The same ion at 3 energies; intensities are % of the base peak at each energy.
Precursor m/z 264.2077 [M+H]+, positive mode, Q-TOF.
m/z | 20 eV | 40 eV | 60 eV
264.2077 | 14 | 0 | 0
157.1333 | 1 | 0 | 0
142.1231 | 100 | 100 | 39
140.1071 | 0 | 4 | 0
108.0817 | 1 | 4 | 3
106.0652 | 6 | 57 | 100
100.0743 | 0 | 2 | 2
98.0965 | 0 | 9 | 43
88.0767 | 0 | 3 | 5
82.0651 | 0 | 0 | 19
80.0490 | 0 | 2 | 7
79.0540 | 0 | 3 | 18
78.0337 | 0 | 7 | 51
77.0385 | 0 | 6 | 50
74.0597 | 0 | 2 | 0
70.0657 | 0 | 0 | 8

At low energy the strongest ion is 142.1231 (C8H16NO+), but at high energy 106.0652 (C7H8N+) outgrows it.
Fragments	142.1231 C8H16NO+, 106.0652 C7H8N+, 98.0965 C6H12N+, 82.0651 C5H8N+, 79.0540 C6H7+, 78.0337 C5H4N+, 77.0385 C6H5+
Formula	C15H25N3O
Smiles	CC(NCC1CCN(CCO)CC1)c1cccnc1
